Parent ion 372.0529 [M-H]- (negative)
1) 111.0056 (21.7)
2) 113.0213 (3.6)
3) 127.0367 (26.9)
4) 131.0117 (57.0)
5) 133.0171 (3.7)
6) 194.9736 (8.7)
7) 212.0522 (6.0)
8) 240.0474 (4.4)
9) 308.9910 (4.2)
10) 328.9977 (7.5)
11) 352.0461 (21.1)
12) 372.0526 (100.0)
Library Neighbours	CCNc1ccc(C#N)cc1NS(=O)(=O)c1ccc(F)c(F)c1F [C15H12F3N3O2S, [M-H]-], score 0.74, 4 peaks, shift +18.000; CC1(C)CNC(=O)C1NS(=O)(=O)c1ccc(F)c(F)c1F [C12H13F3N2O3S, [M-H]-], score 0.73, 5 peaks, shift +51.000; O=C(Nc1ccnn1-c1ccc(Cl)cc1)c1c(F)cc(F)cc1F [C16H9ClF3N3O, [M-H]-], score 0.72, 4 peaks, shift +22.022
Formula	C16H14F3NO4S
Fragments	352.0461 C16H12F2NO4S-; 131.0117 C6H2F3-; 111.0056 C6HF2-
Neutral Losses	FH (hydrogen fluoride) to 352.0461
Groups	sulfonamide, benzene ring, aryl fluoride
Smiles	CC(NS(=O)(=O)c1ccc(F)c(F)c1F)c1ccc2c(c1)OCCO2
Instrument	Bruker timsTOF Pro 2
Collision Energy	stepped 20/40/60 eV
Ccs	174.7
